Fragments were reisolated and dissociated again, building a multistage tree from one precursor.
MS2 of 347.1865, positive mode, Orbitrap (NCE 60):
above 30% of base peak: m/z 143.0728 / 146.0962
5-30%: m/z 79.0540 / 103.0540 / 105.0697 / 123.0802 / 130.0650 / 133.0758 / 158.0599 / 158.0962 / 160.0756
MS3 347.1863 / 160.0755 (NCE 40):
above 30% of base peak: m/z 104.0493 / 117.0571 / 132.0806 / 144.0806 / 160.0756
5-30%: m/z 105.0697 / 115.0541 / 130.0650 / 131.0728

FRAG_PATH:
C21H23N4O+, minus C11H13N3 gives C10H10NO+
Adduct: [M+H]+
Formula: C21H22N4O
Smiles: CCc1ccc(-n2nnc(C(=O)N3CCCc4ccccc43)c2C)cc1
